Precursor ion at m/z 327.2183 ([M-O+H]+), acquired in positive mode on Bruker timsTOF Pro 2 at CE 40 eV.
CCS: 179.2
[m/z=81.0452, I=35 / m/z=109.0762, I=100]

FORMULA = C19H26N4O2
FRAGMENTS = 109.0762 C6H9N2+, 81.0452 C4H5N2+
SMILES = N(C(=O)NC(Cc1nccn1C)c1ccccc1)C1(CO)CCCC1
NAME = 3-[1-(hydroxymethyl)cyclopentyl]-1-[2-(1-methyl-1H-imidazol-2-yl)-1-phenylethyl]urea
